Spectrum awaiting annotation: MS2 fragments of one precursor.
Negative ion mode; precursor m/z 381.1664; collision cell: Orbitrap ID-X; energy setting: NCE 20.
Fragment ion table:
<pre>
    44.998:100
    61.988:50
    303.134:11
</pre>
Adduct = [M+HCOO]-
Precursor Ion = C18H25N2O7-
Fragments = 303.134 C16H19N2O4-; 44.998 CHO2-
Formula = C17H24N2O5
Groups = ester; amide; methoxy; pyridine
Smiles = COC(=O)CCCNC(=O)c1ccc(OCC2CCOCC2)nc1
